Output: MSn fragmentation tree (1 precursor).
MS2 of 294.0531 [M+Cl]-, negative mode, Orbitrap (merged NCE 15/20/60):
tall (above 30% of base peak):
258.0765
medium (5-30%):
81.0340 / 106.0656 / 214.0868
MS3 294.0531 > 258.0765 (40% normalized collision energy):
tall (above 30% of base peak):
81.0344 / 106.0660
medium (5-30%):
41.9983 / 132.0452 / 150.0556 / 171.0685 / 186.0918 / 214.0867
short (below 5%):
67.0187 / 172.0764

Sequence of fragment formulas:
C14H13ClNO4- -(ClH)-> C14H12NO4-
Molecular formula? C14H13NO4. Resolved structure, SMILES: Cc1cc(NC(=O)c2ccoc2C)ccc1C(=O)O.
